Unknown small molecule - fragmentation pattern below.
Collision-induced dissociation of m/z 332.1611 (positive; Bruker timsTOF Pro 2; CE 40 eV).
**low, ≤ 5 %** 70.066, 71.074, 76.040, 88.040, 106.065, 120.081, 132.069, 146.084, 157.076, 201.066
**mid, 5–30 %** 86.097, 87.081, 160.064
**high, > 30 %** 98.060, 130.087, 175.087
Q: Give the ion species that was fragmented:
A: [M+H]+
Q: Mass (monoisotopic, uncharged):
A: 331.1532
Q: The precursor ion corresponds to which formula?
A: C17H22N3O4+
Q: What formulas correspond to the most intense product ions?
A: 175.087 C10H11N2O+; 130.087 C6H12NO2+; 98.060 C5H8NO+; 87.081 C5H11O+; 86.097 C5H12N+
Q: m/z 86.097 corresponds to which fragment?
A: C5H12N+
Q: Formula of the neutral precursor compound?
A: C17H21N3O4
Q: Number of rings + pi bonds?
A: 9
Q: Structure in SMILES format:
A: COC(=O)NC(C(=O)Nc1cccc(-c2ncco2)c1C)C(C)C
Q: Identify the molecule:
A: methyl N-[(1S)-2-methyl-1-{[2-methyl-3-(1,3-oxazol-2-yl)phenyl]carbamoyl}propyl]carbamate
